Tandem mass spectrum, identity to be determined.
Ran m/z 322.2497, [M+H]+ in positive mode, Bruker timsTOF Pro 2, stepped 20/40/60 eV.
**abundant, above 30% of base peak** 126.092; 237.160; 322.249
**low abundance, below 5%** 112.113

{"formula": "C18H31N3O2", "groups": "amide, tertiary amine, piperidine", "smiles": "CN(CCN(CCN1CCCCC1)C(=O)C1CC1)C(=O)C1CC1"}
